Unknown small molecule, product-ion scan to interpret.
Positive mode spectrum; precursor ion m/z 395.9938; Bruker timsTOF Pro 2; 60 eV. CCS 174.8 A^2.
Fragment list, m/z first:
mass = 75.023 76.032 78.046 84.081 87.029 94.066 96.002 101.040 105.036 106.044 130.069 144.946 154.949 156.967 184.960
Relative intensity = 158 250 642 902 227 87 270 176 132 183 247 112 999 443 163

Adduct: [M+H]+
Formula: C13H18BrNO4S2
Smiles: C1C(C)CS(=O)CCN1S(=O)(=O)c1cc(Br)ccc1OC
Name: 4-(5-bromo-2-methoxybenzenesulfonyl)-6-methyl-1lambda4,4-thiazepan-1-one
